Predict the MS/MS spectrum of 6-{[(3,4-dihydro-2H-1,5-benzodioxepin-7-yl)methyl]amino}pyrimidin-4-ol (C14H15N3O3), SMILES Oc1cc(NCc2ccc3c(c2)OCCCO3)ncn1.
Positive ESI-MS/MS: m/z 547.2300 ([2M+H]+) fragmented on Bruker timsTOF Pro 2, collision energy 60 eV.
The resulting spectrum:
big peaks, over 30%: 163.0762 [C10H11O2+]. mid-size peaks, 5 to 30%: 135.0451 [C8H7O2+]	274.1198 [C14H16N3O3+]. small peaks, up to 5%: 124.0512 [C5H6N3O+]	135.0811 [C9H11O+].
